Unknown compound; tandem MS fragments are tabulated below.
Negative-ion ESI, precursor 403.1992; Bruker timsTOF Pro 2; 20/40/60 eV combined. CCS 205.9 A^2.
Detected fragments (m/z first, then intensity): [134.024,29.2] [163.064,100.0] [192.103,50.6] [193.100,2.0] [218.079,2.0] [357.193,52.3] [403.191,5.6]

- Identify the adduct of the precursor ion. [M+HCOO]-
- Exact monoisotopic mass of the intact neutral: 358.2005
- m/z 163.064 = C7H7N4O-
- Predicted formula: C19H26N4O3
- IHD? 9
- Compound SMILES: CCOc1ccc2c(c1)C(NC(=O)NCc1c(C)nn(C)c1C)CCO2
